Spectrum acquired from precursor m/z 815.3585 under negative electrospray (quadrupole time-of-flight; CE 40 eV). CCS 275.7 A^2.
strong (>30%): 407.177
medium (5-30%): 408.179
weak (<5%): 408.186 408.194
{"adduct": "[2M-H]-", "neutral_mass": "408.1831", "formula": "C19H28N4O4S"}
